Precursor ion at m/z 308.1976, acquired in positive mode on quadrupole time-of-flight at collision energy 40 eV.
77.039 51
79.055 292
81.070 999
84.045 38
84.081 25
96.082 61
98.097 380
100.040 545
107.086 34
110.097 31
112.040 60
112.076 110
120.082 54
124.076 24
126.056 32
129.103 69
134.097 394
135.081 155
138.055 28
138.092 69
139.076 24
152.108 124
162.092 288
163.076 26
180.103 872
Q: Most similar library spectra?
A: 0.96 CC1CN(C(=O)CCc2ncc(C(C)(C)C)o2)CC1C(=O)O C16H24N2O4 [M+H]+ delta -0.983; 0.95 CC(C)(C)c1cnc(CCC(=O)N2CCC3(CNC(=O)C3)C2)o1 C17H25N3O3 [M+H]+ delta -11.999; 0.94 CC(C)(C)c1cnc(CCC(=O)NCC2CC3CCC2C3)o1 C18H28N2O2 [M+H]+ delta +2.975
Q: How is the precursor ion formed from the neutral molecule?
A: [M+H]+
Q: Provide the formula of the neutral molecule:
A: C16H25N3O3
Q: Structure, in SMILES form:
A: CC1CN(C(=O)CCc2ncc(C(C)(C)C)o2)CC1C(N)=O
